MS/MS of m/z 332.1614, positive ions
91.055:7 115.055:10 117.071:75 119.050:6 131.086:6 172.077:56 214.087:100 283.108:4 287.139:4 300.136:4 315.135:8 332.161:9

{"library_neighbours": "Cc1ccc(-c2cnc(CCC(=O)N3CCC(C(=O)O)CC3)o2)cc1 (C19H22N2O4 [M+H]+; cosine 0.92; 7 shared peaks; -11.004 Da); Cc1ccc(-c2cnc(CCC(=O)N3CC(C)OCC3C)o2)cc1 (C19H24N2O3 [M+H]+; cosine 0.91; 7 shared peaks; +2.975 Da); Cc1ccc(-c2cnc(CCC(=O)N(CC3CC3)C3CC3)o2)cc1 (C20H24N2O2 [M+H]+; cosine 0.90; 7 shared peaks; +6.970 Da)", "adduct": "[M+H]+", "formula": "C17H21N3O4", "name": "3-methoxy-2-{3-[5-(4-methylphenyl)-1,3-oxazol-2-yl]propanamido}propanamide", "smiles": "COCC(NC(=O)CCc1ncc(-c2ccc(C)cc2)o1)C(N)=O", "instrument": "Bruker timsTOF Pro 2", "collision_energy": "stepped 20/40/60 eV", "ccs": "182.4"}
